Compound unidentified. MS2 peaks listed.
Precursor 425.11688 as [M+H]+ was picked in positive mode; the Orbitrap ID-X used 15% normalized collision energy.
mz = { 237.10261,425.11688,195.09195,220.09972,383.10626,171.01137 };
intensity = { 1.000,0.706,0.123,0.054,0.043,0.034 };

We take [M+H]+, so the intact neutral weighs 425.11688 - 1.0073 = 424.1096 Da.
Of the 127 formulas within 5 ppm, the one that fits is C22H20N2O5S (+0.7 ppm, RDBE 14).
Fragment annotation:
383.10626 C20H19N2O4S+, loss of ketene (C2H2O)
237.10261 C15H13N2O+, loss of C7H8O4S
195.09195 C13H11N2+, loss of C9H10O5S
171.01137 C7H7O3S+, loss of C15H14N2O2
Substructure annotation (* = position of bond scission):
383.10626 *N(c1ccccc1C=Cc1cc[n+]([O-])cc1)S(=O)(=O)c1ccc(OC)cc1
237.10261 *N(C(C)=O)c1ccccc1C=Cc1cc[n+](*)cc1
171.01137 *S(=O)(=O)c1ccc(OC)cc1
All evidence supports C22H20N2O5S with the connectivity COc1ccc(S(=O)(=O)N(C(C)=O)c2ccccc2C=Cc2cc[n+]([O-])cc2)cc1.
